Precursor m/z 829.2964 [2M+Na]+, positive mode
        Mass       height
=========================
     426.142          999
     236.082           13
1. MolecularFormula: C23H21N3O4
2. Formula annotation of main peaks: 426.142 C23H21N3NaO4+
3. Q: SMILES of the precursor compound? Cc1cc(C)c2c(=O)cc(C(=O)Nc3c(C)n(C)n(-c4ccccc4)c3=O)oc2c1
4. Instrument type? Bruker timsTOF Pro 2
5. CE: 60 eV
6. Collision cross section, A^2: 284.9
